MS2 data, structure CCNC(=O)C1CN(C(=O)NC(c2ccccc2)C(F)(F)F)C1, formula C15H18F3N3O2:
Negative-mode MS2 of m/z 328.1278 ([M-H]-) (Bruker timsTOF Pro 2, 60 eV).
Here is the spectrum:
Tall (over 30%): m/z 98.062
Medium (5 to 30%): m/z 127.087, 127.094
Short (up to 5%): m/z 68.997, 141.044, 180.022, 180.027
